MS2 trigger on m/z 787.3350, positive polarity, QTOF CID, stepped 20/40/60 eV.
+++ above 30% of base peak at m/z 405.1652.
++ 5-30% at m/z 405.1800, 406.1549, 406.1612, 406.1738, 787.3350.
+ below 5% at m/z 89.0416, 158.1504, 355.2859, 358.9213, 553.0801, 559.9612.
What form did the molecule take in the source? [2M+Na]+
Mass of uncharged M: 382.1729
Precursor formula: C34H42F6N12NaO2+
State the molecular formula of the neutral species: C17H21F3N6O
Annotated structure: O=C(C1CCN(c2ccc3nncn3n2)CC1)N1CCCC(C(F)(F)F)C1
